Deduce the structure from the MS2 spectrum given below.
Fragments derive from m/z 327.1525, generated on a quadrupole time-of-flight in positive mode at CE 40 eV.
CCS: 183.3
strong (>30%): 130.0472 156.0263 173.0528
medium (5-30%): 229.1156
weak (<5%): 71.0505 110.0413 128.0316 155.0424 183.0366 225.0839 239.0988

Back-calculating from [M+H]+, 327.1525 - 1.0073 yields a neutral mass of 326.1452 Da.
43 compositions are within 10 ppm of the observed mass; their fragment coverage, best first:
C11H26N4O3S2 +1.8 ppm, 100%
C16H20F2N2O3 +3.1 ppm, 100%
C11H18N8O4 +0.4 ppm, 99%
C10H22N4O8 +4.5 ppm, 99%
Both C16H20F2N2O3 and C11H26N4O3S2 annotate the same product ions, yet the formula is C16H20F2N2O3 (+3.1 ppm, RDBE 7).
Main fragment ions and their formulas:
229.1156 C11H15F2N2O+, loss of C5H6O2
173.0528 C7H7F2N2O+, loss of C9H14O2
156.0263 C7H4F2NO+, loss of C9H17NO2
130.0472 C6H6F2N+, loss of C10H15NO3
128.0316 C6H4F2N+, loss of C10H17NO3
71.0505 C4H7O+, loss of C12H14F2N2O2
Candidate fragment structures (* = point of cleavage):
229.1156 *Nc1c(F)cc(C(=O)NCC(C)C)cc1F
173.0528 *NC(=O)c1cc(F)c(N*)c(F)c1
130.0472 *Nc1c(F)cc(*)cc1F
128.0316 *Nc1c(F)cc(*)cc1F
The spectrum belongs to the C16H20F2N2O3 compound CC(C)CNC(=O)c1cc(F)c(NC(=O)C2CCCO2)c(F)c1.
